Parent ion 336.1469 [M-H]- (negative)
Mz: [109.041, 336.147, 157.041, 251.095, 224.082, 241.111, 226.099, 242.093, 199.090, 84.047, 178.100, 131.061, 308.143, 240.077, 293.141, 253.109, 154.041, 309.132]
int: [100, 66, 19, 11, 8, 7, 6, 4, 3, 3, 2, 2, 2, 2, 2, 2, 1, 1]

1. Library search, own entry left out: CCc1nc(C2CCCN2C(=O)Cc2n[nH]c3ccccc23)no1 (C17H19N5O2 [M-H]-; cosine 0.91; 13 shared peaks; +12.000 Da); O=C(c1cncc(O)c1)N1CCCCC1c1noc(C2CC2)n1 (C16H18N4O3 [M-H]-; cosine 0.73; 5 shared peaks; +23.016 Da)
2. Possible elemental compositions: C18H19N5O2 (+0.9 ppm), C12H23F4NO5 (+8.7 ppm), C10H20FN7O5 (+9.4 ppm), C15H29ClNO3P (-9.4 ppm), C16H29Cl2NO2 (-10.0 ppm); 38 CHNOPSFCl formulas within 10 ppm
3. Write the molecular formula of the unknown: C18H19N5O2
4. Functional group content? amide, benzene ring, pyrrolidine, pyrazole
5. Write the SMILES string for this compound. C(=O)(Cc1n[nH]c2ccccc12)N1CCCC1c1noc(C2CC2)n1
6. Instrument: Bruker timsTOF Pro 2
7. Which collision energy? 20 eV
8. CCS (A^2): 179.8
